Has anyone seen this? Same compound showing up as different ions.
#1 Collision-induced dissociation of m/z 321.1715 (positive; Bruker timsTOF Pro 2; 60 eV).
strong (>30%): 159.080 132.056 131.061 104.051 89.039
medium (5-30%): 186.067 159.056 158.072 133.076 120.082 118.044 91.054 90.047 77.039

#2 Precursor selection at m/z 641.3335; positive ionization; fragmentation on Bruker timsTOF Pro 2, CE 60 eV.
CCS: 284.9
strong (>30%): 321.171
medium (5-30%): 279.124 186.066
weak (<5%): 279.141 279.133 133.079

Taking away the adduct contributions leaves 320.1642 from 321.1715 as [M+H]+; 320.1631 from 641.3335 as [2M+H]+.
{"formula": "C19H20N4O", "fragments": "from the [M+H]+ precursor, 158.072 C9H8N3+, 120.082 C8H10N+, 104.051 C7H6N+, 90.047 C7H6+, 89.039 C7H5+", "smiles": "Cc1cc(-n2cncn2)ccc1C(=O)Nc1ccc(C(C)C)cc1"}
